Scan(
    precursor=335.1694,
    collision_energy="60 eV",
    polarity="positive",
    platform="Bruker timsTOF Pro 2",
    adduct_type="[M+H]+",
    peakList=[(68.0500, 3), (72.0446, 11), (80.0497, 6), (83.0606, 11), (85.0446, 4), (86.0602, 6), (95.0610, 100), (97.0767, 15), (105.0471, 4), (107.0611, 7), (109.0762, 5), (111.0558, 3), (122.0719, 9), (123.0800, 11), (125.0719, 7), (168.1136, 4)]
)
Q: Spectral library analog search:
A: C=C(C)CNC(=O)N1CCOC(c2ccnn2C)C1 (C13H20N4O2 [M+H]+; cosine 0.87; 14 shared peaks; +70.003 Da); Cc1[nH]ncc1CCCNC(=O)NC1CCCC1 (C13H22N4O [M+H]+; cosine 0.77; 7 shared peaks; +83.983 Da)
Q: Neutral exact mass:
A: 334.1617
Q: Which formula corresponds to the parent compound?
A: C14H21F3N4O2
Q: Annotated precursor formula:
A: C14H22F3N4O2+
Q: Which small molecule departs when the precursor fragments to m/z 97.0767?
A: C9H13F3N2O2
Q: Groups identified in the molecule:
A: urea; morpholine; pyrazole; trifluoromethyl
Q: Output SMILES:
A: CC(C)C(NC(=O)N1CCOC(c2ccnn2C)C1)C(F)(F)F
